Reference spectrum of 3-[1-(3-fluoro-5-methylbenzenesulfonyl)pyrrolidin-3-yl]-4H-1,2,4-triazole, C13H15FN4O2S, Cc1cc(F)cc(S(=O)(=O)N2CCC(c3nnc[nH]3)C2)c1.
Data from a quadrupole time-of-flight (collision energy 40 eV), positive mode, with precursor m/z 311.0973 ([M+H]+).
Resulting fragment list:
|Product m/z|int|Annotation|
|---:|---:|---:|
|311.096|6|C13H16FN4O2S+|
|173.008|8|C7H6FO2S+|
|137.083|42||
|137.052|3||
|127.057|2||
|122.072|4||
|120.057|2||
|110.062|77||
|109.046|76|C7H6F+|
|108.056|3|C5H6N3+|
|96.056|100|C4H6N3+|
|83.048|6||
|83.030|4||
|70.040|6|C2H4N3+|
|68.050|4|C4H6N+|
